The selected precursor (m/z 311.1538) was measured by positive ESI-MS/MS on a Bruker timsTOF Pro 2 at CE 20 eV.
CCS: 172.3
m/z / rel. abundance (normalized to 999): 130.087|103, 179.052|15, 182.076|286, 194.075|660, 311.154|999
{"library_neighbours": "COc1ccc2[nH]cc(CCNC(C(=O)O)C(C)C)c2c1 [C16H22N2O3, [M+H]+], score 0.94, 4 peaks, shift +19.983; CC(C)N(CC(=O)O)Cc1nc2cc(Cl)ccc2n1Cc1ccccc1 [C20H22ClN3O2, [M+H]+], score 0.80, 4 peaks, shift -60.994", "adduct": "[M+H]+", "neutral_mass": "310.1463", "formula": "C14H22N4O2S", "fragments": "194.075 C9H12N3S+; 182.076 C8H12N3S+; 130.087 C6H12NO2+", "smiles": "Cc1nn2c(CN3CCOCC3CO)c(C(C)C)nc2s1"}
